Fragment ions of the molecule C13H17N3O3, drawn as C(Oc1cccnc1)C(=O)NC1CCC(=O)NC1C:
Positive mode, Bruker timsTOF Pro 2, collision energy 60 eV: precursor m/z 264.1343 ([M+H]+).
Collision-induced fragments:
68.049 (2, C4H6N+), 70.066 (5, C4H8N+), 77.040 (2, C6H5+), 78.034 (33, C5H4N+), 80.049 (5, C5H6N+), 81.071 (4, C6H9+), 82.067 (5, C5H8N+), 84.082 (5, C5H10N+), 94.066 (5, C6H8N+), 95.049 (3, C6H7O+), 96.045 (100, C5H6NO+), 98.060 (2, C5H8NO+), 112.076 (2, C6H10NO+)
CCS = 153.8
